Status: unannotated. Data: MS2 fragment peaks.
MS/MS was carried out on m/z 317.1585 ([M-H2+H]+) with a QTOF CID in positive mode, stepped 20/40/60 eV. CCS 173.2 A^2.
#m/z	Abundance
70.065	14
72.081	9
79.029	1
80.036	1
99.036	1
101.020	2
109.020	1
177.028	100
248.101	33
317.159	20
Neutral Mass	318.1667
Formula	C14H21F3N4O
Groups	amide; tertiary amine; pyrrolidine; pyrazole; trifluoromethyl
Smiles	Cn1nc(C(F)(F)F)cc1C(=O)NCC(C)(C)N1CCCC1
